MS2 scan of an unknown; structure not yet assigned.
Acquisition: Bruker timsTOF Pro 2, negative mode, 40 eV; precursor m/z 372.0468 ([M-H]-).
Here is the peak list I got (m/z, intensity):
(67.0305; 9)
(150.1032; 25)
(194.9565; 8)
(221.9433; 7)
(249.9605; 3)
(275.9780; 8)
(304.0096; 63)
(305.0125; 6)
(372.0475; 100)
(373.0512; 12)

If [M-H]- is correct, the neutral compound is 372.0468 + 1.0073 = 373.0541 Da.
The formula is C16H16BrN5O (+0.7 ppm, RDBE 11).
The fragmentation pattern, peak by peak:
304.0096 C13H11BrN3O-, loss of C3H4N2
275.9780 C11H7BrN3O-, loss of C5H8N2
194.9565 C7H4BrN2-, loss of C9H11N3O
150.1032 C8H12N3-, loss of C8H3BrN2O
67.0305 C3H3N2-, loss of C13H12BrN3O
Substructures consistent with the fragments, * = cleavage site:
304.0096 *C1CCCN(C(=O)c2c[nH]c3ncc(Br)cc23)C1
194.9565 *c1c[nH]c2ncc(Br)cc12
150.1032 *N1CCCC(n2ccnc2)C1
67.0305 *n1ccnc1
The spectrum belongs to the C16H16BrN5O compound O=C(c1c[nH]c2ncc(Br)cc12)N1CCCC(n2ccnc2)C1.
